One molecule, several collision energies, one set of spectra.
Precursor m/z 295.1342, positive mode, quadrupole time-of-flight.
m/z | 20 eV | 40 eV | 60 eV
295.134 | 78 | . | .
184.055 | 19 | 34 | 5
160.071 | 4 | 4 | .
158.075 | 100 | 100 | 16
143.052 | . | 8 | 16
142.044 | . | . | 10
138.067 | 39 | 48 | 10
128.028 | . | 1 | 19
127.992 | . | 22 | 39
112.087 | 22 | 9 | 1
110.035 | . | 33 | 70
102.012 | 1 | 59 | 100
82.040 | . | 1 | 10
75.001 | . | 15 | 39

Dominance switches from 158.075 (C6H12N3S+) to 102.012 (C2H4N3S+) across the collision energy range.
Adduct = [M+H]+
Formula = C12H18N6OS
Smiles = CCn1cc(NC(=O)Nc2nnc(C(C)(C)C)s2)cn1
